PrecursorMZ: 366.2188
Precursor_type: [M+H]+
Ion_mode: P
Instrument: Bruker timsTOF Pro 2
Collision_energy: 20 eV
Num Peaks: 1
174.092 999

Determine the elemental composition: C22H27N3O2
Fragment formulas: 174.092 C11H12NO+
Canonical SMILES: CN(C)C(=O)C(Cc1ccccc1)NCc1ccc2c(c1)CCC(=O)N2C
